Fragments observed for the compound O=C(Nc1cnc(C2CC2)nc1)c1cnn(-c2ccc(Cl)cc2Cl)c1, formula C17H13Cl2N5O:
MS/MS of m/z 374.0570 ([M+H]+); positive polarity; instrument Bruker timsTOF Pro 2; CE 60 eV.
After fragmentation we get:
238.978 : 1.000
176.014 : 0.773
183.972 : 0.608
171.972 : 0.596
204.009 : 0.329
210.983 : 0.265
211.967 : 0.201
144.961 : 0.201
175.006 : 0.169
156.961 : 0.144
136.088 : 0.139
147.995 : 0.129
CCS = 197.2
